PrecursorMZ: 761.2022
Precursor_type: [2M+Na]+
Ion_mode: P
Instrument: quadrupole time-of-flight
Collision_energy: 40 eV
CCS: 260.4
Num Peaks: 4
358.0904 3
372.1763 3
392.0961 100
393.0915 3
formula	C18H16FN5OS
rdbe	13
